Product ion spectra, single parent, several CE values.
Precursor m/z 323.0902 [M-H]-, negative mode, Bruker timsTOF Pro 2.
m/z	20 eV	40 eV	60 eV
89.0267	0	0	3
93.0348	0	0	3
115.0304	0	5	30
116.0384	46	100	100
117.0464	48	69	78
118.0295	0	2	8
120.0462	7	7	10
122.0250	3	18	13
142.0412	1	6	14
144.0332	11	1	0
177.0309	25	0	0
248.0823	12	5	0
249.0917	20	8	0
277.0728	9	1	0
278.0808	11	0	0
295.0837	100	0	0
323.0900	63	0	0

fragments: 177.0309 C8H5N2O3-, 122.0250 C6H4NO2-, 117.0464 C7H5N2-, 116.0384 C7H4N2-, 115.0304 C7H3N2-
formula: C15H12N6O3
smiles: c1ccc(C(=O)NCc2ccc([N+](=O)[O-])cc2)cc1-n1cnnn1
